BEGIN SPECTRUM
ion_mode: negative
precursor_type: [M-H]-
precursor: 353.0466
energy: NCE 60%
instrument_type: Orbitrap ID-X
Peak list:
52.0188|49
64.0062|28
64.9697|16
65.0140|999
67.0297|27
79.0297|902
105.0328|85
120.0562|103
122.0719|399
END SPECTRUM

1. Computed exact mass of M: 354.0553
2. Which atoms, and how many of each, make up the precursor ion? C14H14ClN4O3S-
3. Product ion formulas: 122.0719 C6H8N3-; 79.0297 C4H3N2-; 65.0140 C3HN2-
4. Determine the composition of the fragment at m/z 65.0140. C3HN2-
5. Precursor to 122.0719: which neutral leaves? C8H6ClNO3S
6. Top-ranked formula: C14H15ClN4O3S
7. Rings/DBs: 9
8. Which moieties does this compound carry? amide, sulfonamide, benzene ring, pyrazole, aryl chloride
9. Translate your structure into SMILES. Cc1ccc(Cl)cc1NC(=O)c1cc2n(n1)CCN(C)S2(=O)=O
